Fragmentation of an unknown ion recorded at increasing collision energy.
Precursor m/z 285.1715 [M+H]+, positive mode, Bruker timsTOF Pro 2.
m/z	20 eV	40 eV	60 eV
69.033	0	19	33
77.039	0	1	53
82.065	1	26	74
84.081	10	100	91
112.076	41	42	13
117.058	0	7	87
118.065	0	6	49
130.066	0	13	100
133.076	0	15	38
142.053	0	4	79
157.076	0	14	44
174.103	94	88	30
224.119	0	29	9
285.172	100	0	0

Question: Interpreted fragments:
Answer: 224.119 C14H14N3+, 174.103 C10H12N3+, 157.076 C10H9N2+, 142.053 C9H6N2+, 112.076 C6H10NO+, 84.081 C5H10N+, 82.065 C5H8N+, 77.039 C6H5+
Question: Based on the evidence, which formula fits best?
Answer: C16H20N4O
Question: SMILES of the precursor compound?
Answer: Cc1cc(NC(=O)C2CCN(C)C2)nn1-c1ccccc1
